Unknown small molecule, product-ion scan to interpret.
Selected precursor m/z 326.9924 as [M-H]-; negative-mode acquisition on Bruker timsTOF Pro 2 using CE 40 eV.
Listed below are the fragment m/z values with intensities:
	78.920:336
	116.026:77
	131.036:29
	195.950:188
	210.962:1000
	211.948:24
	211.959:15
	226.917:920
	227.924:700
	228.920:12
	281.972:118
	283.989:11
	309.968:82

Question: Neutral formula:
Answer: C11H13BrN4OS
Question: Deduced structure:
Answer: CC(C)C(Sc1nc2cc(Br)cnc2[nH]1)C(N)=O
